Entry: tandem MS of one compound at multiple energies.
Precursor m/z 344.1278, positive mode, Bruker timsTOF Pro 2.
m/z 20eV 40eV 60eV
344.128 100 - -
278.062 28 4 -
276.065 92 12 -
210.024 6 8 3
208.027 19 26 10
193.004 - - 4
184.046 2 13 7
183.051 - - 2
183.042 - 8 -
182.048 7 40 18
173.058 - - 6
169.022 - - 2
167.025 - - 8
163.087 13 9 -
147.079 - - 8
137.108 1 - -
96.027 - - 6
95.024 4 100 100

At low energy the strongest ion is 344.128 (C17H19ClN5O+), but at high energy 95.024 (C4H3N2O+) outgrows it.
Fragmented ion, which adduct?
[M+H]+
List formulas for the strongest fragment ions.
276.065 C12H11ClN5O+, 208.027 C9H7ClN3O+, 182.048 C8H9ClN3+, 163.087 C9H11N2O+, 95.024 C4H3N2O+
Anyone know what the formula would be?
C17H18ClN5O
Proposed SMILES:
n1(C2CCCC2)nccc1C(=O)Nc1nc2cc(Cl)ccc2n1C
